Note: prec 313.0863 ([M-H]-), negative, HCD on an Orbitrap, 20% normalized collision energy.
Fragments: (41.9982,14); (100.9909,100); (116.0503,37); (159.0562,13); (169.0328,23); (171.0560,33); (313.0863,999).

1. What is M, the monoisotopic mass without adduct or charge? 314.0934
2. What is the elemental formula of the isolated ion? C16H14ClN4O-
3. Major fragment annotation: 171.0560 C10H7N2O-, 116.0503 C8H6N-, 100.9909 C3H2ClN2-
4. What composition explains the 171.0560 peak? C10H7N2O-
5. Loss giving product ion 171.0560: C6H7ClN2
6. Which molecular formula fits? C16H15ClN4O
7. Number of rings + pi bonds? 11
8. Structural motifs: amide; benzene ring; indole; pyrazole; aryl chloride
9. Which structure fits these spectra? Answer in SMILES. O=C(c1cc2ccccc2[nH]1)N1CC(Cn2cc(Cl)cn2)C1
